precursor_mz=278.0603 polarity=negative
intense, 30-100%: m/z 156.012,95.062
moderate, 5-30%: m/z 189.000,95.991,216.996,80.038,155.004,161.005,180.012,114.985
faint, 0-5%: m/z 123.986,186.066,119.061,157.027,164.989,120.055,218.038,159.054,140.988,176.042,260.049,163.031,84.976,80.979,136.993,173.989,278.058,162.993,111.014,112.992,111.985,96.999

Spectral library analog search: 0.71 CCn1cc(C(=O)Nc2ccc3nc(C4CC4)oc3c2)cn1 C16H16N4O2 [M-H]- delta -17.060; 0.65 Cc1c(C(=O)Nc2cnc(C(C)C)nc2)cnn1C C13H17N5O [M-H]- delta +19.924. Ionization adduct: [M-H]-. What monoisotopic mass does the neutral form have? 279.0678. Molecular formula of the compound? C12H13N3O3S. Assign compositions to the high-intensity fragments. 156.012 C6H6NO2S-, 155.004 C6H5NO2S-, 95.991 C4H2NS-, 95.062 C5H7N2-, 80.038 C4H4N2-. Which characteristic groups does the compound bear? ester, amide, methoxy, thiophene, pyrazole. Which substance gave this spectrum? methyl 5-(3-ethyl-1H-pyrazole-5-amido)thiophene-3-carboxylate. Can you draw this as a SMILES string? c1c(CC)n[nH]c1C(=O)Nc1cc(C(=O)OC)cs1. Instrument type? Bruker timsTOF Pro 2. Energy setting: 40 eV. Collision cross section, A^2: 166.2.
